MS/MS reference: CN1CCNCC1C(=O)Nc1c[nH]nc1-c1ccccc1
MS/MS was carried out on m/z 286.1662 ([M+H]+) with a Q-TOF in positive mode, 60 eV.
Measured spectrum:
70.065=100 = C4H8N+; 99.092=76 = C5H11N2+; 84.068=33 = C4H8N2+; 125.072=26 = C6H9N2O+;
83.060=17 = C4H7N2+; 81.044=11 = C4H5N2+; 69.045=10 = C3H5N2+; 118.066=8;
110.096=5; 107.061=4 = C6H7N2+; 135.091=3; 145.077=3 = C9H9N2+;
77.038=2 = C6H5+; 79.054=2 = C6H7+
Collision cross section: 171.9
